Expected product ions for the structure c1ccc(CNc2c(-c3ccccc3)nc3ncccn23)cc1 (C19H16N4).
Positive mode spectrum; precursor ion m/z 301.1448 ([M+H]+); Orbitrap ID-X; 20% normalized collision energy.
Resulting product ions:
301.1448 100 C19H17N4+
184.0870 52
210.0902 18 C12H10N4+
274.1342 4
